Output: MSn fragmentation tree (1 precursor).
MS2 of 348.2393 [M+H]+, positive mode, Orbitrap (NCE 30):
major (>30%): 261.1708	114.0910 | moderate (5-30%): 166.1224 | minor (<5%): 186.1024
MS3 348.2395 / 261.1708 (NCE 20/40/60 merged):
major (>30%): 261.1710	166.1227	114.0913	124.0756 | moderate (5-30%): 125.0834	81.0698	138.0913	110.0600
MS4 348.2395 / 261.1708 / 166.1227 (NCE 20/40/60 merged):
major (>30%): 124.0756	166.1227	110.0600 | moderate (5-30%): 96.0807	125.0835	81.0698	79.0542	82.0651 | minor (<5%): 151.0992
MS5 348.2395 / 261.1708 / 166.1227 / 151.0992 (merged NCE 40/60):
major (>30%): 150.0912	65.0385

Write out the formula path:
C18H30N5O2+, minus C4H9NO gives C14H21N4O+, minus C4H5N3 gives C10H16NO+, minus CH3 gives C9H13NO+
Q: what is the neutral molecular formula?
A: C18H29N5O2
Q: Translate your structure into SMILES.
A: CN(CCN1CCOCC1)C(=O)C1CCC(Nc2cnccn2)CC1
